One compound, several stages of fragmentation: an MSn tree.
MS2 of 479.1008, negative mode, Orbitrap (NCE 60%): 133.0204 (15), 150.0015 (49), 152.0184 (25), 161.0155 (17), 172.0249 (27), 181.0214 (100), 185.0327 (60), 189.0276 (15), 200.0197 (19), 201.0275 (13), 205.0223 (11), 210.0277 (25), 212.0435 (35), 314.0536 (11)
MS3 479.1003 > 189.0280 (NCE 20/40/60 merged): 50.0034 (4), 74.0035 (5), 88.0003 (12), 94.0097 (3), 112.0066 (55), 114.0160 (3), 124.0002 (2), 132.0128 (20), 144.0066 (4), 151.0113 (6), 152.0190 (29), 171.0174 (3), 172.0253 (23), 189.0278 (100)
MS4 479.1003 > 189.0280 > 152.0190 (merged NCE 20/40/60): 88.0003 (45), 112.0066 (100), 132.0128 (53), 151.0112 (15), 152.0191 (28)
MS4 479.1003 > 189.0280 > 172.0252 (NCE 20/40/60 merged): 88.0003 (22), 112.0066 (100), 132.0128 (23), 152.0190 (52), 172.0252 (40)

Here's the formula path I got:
C21H18F3N4O4S- -(C14H14N2O3S)-> C7H4F3N2O- -(FH2O)-> C7H2F2N2-
C21H18F3N4O4S- -(C14H14N2O3S)-> C7H4F3N2O- -(HO)-> C7H3F3N2-
1. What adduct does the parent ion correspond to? [M-H]-
2. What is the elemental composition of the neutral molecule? C21H19F3N4O4S
3. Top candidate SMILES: Cc1cc(CSc2ccccc2C(=O)NCCNc2ccc(C(F)(F)F)cc2[N+](=O)[O-])on1
